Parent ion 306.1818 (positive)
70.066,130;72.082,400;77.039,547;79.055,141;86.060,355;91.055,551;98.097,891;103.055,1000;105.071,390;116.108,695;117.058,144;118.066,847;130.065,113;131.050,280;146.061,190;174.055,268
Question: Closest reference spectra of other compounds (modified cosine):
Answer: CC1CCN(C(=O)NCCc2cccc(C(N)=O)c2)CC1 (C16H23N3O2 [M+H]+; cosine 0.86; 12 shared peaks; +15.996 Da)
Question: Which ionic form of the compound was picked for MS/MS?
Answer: [M+H]+
Question: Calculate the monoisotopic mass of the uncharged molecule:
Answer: 305.1739
Question: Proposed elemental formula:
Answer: C16H23N3O3
Question: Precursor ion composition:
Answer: C16H24N3O3+
Question: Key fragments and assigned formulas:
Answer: 118.066 C8H8N+; 116.108 C6H14NO+; 103.055 C8H7+; 98.097 C6H12N+; 91.055 C7H7+
Question: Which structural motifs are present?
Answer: amide; urea; benzene ring
Question: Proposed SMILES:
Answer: O=C(NCCc1cccc(C(N)=O)c1)N1CCCOC(C)C1
Question: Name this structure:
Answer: N-[2-(3-carbamoylphenyl)ethyl]-2-methyl-1,4-oxazepane-4-carboxamide
Question: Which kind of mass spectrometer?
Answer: Bruker timsTOF Pro 2
Question: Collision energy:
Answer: 60 eV
Question: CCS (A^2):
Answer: 164.4
